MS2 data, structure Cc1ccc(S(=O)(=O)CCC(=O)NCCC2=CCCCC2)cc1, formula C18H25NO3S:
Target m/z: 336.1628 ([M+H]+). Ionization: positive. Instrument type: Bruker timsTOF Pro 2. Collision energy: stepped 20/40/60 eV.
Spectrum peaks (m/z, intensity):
m/z;I(rel) %
67.054;14
91.054;7
109.101;18
111.027;10
139.022;100
211.043;42
228.070;24
336.163;32
CCS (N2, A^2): 180.8
